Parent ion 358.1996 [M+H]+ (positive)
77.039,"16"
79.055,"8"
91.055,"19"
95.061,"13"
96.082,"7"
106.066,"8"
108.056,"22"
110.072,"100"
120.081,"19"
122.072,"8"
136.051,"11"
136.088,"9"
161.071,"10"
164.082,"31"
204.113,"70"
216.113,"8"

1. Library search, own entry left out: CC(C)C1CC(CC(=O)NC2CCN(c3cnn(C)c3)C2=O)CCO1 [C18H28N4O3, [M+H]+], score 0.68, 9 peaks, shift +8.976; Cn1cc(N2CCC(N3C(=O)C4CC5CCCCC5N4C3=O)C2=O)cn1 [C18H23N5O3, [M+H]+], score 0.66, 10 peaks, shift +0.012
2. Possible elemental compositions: C17H23N7O2 (+2.8 ppm), C13H31N3O6S (-2.9 ppm), C16H33ClFNO2S (+5.2 ppm), C15H33Cl2N3O2 (-7.4 ppm), C11H28ClN7O4 (+8.9 ppm); 43 CHNOPSFCl formulas within 10 ppm
3. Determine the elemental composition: C17H23N7O2
4. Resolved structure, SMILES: Cn1cc(N2CCC(N3CCCC(c4cc(C(N)=O)[nH]n4)C3)C2=O)cn1
5. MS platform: Bruker timsTOF Pro 2
6. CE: 60 eV
7. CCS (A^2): 192.8
